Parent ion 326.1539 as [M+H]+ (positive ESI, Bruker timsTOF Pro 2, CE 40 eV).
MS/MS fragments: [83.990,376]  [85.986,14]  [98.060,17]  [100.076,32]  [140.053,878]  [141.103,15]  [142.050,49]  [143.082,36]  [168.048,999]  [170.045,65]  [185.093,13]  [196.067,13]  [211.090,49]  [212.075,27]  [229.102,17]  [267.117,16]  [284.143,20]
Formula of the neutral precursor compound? C15H23N3O3S
Annotated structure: CC(=O)NCC1CN(C(=O)c2cnc(C(C)(C)C)s2)CCO1
